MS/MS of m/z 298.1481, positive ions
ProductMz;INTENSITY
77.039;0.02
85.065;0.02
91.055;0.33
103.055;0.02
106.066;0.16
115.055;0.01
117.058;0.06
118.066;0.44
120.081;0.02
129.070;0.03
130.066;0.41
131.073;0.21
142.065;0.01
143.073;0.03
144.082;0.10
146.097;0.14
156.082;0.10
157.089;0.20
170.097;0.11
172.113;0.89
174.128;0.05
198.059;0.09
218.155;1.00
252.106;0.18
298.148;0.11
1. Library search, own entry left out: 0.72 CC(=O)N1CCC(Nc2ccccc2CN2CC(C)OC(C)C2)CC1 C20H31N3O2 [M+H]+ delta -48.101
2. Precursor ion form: [M+H]+
3. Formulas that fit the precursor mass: C15H23NO3S (+3.2 ppm), C13H25F2NS2 (+4.0 ppm), C11H23NO8 (-5.2 ppm), C16H16FN5 (+6.2 ppm), C12H19N5O4 (-9.7 ppm); 20 CHNOPSFCl formulas within 10 ppm
4. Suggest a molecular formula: C15H23NO3S
5. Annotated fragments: 252.106 C13H18NO2S+; 218.155 C14H20NO+; 172.113 C12H14N+; 157.089 C11H11N+; 131.073 C9H9N+; 130.066 C9H8N+; 118.066 C8H8N+; 91.055 C7H7+
6. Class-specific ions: 91.055 = benzyl/tropylium
7. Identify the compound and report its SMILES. CCOC1CC(CNc2ccccc2CS(C)(=O)=O)C1
8. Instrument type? Bruker timsTOF Pro 2
9. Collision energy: 20/40/60 eV combined
